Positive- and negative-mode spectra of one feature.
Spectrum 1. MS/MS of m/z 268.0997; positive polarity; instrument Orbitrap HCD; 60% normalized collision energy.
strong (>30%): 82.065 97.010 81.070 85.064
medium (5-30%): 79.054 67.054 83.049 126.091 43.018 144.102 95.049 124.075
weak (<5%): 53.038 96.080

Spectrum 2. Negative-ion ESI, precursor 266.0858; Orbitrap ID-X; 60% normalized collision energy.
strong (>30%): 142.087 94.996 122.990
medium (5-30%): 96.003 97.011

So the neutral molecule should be 267.0924 from 268.0997 as [M+H]+; 267.0931 from 266.0858 as [M-H]-.
formula: C13H17NO3S
fragments: from the [M+H]+ precursor, 97.010 C5H5S+; 85.064 C5H9O+; 82.065 C5H8N+; 81.070 C6H9+; 79.054 C6H7+
smiles: C1CC(CC(=O)O)CCN1C(=O)Cc1cccs1
